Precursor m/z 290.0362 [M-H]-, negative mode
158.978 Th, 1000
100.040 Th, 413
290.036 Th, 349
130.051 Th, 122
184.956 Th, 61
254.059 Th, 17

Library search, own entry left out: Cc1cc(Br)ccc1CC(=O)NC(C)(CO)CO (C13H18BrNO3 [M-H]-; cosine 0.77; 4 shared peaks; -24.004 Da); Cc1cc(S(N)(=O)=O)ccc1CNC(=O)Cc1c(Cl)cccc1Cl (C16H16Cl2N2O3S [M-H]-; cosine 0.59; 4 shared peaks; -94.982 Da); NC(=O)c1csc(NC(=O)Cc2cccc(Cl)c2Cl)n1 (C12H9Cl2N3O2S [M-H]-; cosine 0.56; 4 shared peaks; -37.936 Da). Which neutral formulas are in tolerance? C12H15Cl2NO3 (+2.0 ppm), C9H3F2N9O (+2.1 ppm), C11H15ClNO4P (+2.6 ppm); 50 CHNOPSFCl formulas within 10 ppm. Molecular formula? C12H15Cl2NO3. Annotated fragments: 184.956 C8H3Cl2O-, 158.978 C7H5Cl2-, 130.051 C5H8NO3-, 100.040 C4H6NO2-. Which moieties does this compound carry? amide; alcohol; benzene ring; aryl chloride. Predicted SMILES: CC(CO)(CO)NC(=O)Cc1cccc(Cl)c1Cl. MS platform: Bruker timsTOF Pro 2. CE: 20/40/60 eV combined. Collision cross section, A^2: 163.9.
